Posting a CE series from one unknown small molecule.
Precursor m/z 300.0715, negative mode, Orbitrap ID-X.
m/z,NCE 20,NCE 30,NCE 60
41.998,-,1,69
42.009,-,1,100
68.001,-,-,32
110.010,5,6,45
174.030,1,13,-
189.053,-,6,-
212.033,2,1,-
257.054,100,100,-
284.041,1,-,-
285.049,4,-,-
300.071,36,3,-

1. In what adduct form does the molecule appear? [M-H]-
2. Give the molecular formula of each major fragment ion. 110.010 C2N5O-, 41.998 CNO-
3. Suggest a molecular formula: C11H10F3N5O2
4. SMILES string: COC(C(=O)Nc1nn[nH]n1)c1ccccc1C(F)(F)F
